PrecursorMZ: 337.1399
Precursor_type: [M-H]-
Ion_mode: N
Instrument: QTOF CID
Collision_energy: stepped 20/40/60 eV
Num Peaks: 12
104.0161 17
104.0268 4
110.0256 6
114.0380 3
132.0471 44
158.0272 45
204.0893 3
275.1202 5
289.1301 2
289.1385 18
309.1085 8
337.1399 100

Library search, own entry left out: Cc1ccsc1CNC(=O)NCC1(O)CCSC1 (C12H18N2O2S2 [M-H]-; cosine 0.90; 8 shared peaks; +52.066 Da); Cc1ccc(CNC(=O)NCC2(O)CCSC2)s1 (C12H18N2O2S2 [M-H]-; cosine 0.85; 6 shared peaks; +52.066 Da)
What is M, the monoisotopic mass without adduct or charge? 338.1464
Possible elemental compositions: C10H23FN8S2 (+0.2 ppm), C10H23N6O5P (+1.2 ppm), C17H23FN2O2S (+2.2 ppm), C14H27O7P (-6.7 ppm), C12H21F3N6S (-8.5 ppm); 53 CHNOPSFCl formulas within 10 ppm
Formula: C17H23FN2O2S
What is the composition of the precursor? C17H22FN2O2S-
Fragment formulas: 309.1085 C15H18FN2O2S-, 289.1385 C16H21N2OS-, 275.1202 C15H16FN2O2-, 158.0272 C6H8NO2S-, 110.0256 C5H4NO2-
Compound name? 3-{[1-(4-fluorophenyl)cyclobutyl]methyl}-1-[(3-hydroxythiolan-3-yl)methyl]urea
What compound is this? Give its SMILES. O=C(NCC1(O)CCSC1)NCC1(c2ccc(F)cc2)CCC1
